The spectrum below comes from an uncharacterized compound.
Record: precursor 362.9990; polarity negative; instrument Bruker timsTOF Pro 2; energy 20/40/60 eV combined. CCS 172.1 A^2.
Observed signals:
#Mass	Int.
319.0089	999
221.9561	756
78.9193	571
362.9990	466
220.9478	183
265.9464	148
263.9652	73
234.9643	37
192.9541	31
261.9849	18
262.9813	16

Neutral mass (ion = [M-H]-): 362.9990 + 1.0073 = 364.0063 Da.
The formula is C15H13BrN2O4 (+1.1 ppm, RDBE 10).
MS2 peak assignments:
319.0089 C14H12BrN2O2-, loss of carbon dioxide (CO2)
263.9652 C11H7BrNO2-, loss of C4H5NO2
221.9561 C9H5BrNO-, loss of C6H7NO3
192.9541 C8H4BrN-, loss of C7H8NO4
78.9193 Br-, loss of C15H12N2O4; bromide
With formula C15H13BrN2O4, the structure that explains the spectrum is O=C(O)CN(C(=O)c1cc(=O)c2cc(Br)ccc2[nH]1)C1CC1.
